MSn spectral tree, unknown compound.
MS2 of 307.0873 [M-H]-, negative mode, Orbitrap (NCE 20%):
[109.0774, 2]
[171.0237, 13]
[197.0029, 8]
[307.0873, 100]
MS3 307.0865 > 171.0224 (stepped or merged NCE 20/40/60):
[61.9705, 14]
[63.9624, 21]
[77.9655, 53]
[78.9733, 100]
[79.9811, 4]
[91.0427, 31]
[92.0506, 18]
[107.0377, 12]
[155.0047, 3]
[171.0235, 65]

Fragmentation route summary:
C13H15N4O3S- -(C7H8N2O)-> C6H7N2O2S-
Formula	C13H16N4O3S
Smiles	CCn1ncc(C(=O)Nc2ccc(S(N)(=O)=O)cc2)c1C
